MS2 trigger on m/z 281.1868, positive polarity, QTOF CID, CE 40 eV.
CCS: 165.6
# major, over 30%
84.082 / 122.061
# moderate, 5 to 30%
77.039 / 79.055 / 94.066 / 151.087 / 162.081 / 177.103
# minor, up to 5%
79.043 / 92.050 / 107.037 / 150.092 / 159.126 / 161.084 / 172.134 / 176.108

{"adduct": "[M+H]+", "neutral_mass": "280.1787", "precursor_ion": "C15H25N2O3+", "fragments": "151.087 C8H11N2O+, 122.061 C7H8NO+, 84.082 C5H10N+", "formula": "C15H24N2O3", "rdbe": "5", "groups": "methoxy, tertiary amine, pyridine, morpholine", "smiles": "COCC1CN(Cc2cccc(OC)n2)CC(C)(C)O1"}
